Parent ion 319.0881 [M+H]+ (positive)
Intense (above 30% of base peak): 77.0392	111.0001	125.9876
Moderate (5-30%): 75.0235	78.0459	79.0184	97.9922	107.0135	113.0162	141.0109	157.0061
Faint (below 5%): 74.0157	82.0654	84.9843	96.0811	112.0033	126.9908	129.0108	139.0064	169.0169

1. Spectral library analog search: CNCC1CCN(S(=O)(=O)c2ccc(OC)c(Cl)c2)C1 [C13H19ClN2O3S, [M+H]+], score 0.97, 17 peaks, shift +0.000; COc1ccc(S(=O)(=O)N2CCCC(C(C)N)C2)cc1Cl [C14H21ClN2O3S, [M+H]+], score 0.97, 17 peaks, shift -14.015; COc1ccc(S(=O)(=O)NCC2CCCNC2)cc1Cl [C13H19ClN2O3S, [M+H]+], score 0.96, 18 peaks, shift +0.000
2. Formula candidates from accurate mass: C20H15O2P (-0.4 ppm), C13H19ClN2O3S (+1.0 ppm), C14H14F4N2S (-1.8 ppm); 75 CHNOPSFCl formulas within 10 ppm
3. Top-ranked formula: C13H19ClN2O3S
4. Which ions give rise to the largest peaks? 141.0109 C5H5N2OS+; 113.0162 C4H5N2S+; 111.0001 C6H4Cl+; 96.0811 C6H10N+; 82.0654 C5H8N+; 77.0392 C6H5+; 75.0235 C6H3+; 74.0157 C6H2+
5. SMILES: COc1ccc(S(=O)(=O)N2CCC(N)CC2C)cc1Cl
6. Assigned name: 1-(3-chloro-4-methoxybenzenesulfonyl)-2-methylpiperidin-4-amine
7. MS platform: Bruker timsTOF Pro 2
8. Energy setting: 60 eV
9. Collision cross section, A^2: 174.9
